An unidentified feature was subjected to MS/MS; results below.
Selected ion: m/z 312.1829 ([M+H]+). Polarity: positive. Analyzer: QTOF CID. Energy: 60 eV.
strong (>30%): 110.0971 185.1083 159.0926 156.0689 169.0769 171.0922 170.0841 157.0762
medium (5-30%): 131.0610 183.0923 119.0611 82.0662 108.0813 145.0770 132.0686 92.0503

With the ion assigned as [M+H]+, the free molecule has mass 312.1829 - 1.0073 = 311.1756.
Formula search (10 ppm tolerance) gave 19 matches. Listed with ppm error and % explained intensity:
C14H22FN5O2 -0.4 ppm, 61%
C15H26N3O2P -2.1 ppm, 61%
C17H21N5O +3.3 ppm, 100%
C9H25N7O3S +5.4 ppm, 75%
Only C17H21N5O explains m/z 159.0926, assigning it to C10H11N2+; C9H25N7O3S does not.
Most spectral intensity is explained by C17H21N5O; it sits at +3.3 ppm with RDBE 10.
Taking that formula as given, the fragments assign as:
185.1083 C12H13N2+, loss of C5H9N3O
171.0922 C11H11N2+, loss of C6H11N3O
170.0841 C11H10N2+, loss of C6H12N3O
169.0769 C11H9N2+, loss of C6H13N3O
159.0926 C10H11N2+, loss of C7H11N3O
157.0762 C10H9N2+, loss of C7H13N3O
156.0689 C10H8N2+, loss of C7H14N3O
131.0610 C8H7N2+, loss of C9H15N3O
110.0971 C7H12N+, loss of C10H10N4O
Proposed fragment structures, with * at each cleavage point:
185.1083 *CCC(CC*)c1nc2ccccc2[nH]1
131.0610 *C(*)c1nc2ccccc2[nH]1
110.0971 *C1CCN(C(*)C)CC1
Structure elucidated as Cc1noc(C(C)N2CCC(c3nc4ccccc4[nH]3)CC2)n1; its formula is C17H21N5O.
